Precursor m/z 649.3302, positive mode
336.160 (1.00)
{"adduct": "[2M+Na]+", "formula": "C16H27NO3S", "fragments": "336.160 C16H27NNaO3S+", "instrument": "Bruker timsTOF Pro 2", "collision_energy": "60 eV", "ccs": "255.8"}
